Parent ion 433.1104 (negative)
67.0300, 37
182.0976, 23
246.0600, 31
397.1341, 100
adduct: [M+Cl]-
neutral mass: 398.1413
candidate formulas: C20H22N4O3S (-0.7 ppm), C14H25Cl2FN6O2 (+2.5 ppm), C12H21ClF6N6 (-2.6 ppm), C14H24ClF5N2O3 (+3.6 ppm), C21H23N2O4P (+3.7 ppm); 73 CHNOPSFCl formulas within 5 ppm
formula: C20H22N4O3S
precursor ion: C20H22ClN4O3S-
neutral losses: ClH (hydrogen chloride) to 397.1341
smiles: c1(S(=O)(=O)Nc2ccccc2C(=O)NCCCn2ccnc2)ccc(C)cc1
instrument: Orbitrap ID-X
collision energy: merged NCE 20/30/60
